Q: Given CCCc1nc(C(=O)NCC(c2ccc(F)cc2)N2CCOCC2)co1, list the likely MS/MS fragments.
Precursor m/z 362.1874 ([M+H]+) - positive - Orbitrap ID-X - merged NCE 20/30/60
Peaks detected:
55.0540	24	C4H7+
80.0492	3	C5H6N+
110.0598	29	C6H8NO+
147.0552	4	C8H7N2O+
156.0654	100
257.1085	5	C15H14FN2O+
275.1192	78	C15H16FN2O2+
362.1859	3	C19H25FN3O3+
